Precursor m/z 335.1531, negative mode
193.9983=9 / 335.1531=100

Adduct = [M-H]-
Formula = C18H25ClN2O2
Precursor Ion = C18H24ClN2O2-
Instrument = Orbitrap ID-X
Collision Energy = NCE 30%
